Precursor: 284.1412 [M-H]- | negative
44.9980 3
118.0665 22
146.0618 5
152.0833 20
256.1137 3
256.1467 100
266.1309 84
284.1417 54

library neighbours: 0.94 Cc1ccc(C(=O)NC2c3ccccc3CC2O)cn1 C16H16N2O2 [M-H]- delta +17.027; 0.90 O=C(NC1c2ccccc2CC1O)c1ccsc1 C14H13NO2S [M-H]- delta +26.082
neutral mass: 285.1477
formula: C16H19N3O2
smiles: CCc1nn(C)cc1C(=O)NC1c2ccccc2CC1O
instrument: Orbitrap ID-X
collision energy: 20% (normalized)
